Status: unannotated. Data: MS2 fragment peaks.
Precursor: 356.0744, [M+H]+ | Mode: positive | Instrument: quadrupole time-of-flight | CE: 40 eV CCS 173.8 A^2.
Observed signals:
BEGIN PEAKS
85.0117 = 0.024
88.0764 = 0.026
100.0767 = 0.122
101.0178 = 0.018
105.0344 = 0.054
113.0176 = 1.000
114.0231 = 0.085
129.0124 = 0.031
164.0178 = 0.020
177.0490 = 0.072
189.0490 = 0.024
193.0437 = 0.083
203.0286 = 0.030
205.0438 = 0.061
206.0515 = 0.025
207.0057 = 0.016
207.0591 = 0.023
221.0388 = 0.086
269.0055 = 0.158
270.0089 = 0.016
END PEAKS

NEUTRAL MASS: 355.0660
PRECURSOR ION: C14H18N3O4S2+
FRAGMENTS: 269.0055 C10H9N2O3S2+, 205.0438 C10H9N2OS+, 203.0286 C10H7N2OS+, 193.0437 C9H9N2OS+, 177.0490 C9H9N2S+, 129.0124 C4H5N2OS+, 113.0176 C4H5N2S+, 105.0344 C7H5O+
FORMULA: C14H17N3O4S2
RDBE: 8
GROUPS: alcohol, sulfonamide, benzene ring
NAME: (1-{2-[(5-methyl-1,3,4-thiadiazol-2-yl)methoxy]benzenesulfonyl}azetidin-3-yl)methanol
SMILES: Cc1nnc(COc2ccccc2S(=O)(=O)N2CC(CO)C2)s1
